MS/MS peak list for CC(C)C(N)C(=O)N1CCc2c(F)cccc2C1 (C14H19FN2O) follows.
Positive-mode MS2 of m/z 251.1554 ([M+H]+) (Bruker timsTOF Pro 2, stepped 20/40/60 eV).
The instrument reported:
72.0815; 0.14 C4H10N+
117.0583; 0.04
123.0613; 0.04 C8H8F+
132.0816; 0.03
135.0613; 0.03 C9H8F+
152.0882; 1.00 C9H11FN+
251.1565; 0.08 C14H20FN2O+
